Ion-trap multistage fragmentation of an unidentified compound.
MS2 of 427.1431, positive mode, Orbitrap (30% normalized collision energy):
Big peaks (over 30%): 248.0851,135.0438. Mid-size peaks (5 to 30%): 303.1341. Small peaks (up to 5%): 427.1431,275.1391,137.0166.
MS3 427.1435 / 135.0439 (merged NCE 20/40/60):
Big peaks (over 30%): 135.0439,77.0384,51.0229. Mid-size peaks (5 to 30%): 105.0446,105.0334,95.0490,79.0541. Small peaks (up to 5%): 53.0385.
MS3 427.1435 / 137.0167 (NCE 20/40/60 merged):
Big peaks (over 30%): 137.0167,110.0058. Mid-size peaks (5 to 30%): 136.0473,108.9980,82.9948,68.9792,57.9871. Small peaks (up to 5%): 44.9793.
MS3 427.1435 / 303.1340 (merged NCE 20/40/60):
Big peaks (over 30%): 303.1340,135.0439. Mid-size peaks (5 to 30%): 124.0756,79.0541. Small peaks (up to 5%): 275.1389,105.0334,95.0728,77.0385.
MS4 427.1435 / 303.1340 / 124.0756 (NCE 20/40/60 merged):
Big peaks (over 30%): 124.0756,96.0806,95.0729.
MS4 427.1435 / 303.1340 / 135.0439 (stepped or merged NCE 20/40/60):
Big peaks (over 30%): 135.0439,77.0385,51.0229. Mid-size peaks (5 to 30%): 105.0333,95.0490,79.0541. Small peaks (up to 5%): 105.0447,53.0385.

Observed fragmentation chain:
C21H23N4O4S+, minus C13H16N4O2S gives C8H7O2+
C21H23N4O4S+, minus C15H18N2O4 gives C6H5N2S+
1. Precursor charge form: [M+H]+
2. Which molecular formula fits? C21H22N4O4S
3. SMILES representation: O=C(CN1CCC(c2nc(-c3cccs3)no2)CC1)NCc1ccc2c(c1)OCO2
